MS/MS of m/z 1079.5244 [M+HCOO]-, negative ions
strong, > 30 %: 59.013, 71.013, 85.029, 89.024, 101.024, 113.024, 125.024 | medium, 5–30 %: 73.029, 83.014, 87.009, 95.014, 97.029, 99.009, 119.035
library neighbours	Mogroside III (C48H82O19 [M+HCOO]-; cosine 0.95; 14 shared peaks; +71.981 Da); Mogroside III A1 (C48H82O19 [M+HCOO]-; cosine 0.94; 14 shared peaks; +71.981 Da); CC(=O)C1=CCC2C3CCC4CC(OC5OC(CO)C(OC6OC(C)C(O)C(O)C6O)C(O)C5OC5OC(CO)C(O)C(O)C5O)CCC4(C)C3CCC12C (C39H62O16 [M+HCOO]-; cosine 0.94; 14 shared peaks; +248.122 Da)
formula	C50H82O22
precursor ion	C51H83O24-
fragments	125.024 C6H5O3-, 101.024 C4H5O3-, 71.013 C3H3O2-
class	Steroids and steroid derivatives / Steroidal glycosides
np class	Terpenoids; Steroids
groups	alcohol; glycoside; steroid-type tetracycle
smiles	CC1CCC2(OC1)OC1CC3C4CCC5CC(OC6OC(CO)C(OC7OC(COC8OCC(O)C(O)C8O)C(OC8OC(CO)C(O)C(O)C8O)C(O)C7O)C(O)C6O)CCC5(C)C4CCC3(C)C1C2C
reported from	Asparagus filicinus
instrument	Orbitrap ID-X
collision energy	merged NCE 15/20/60
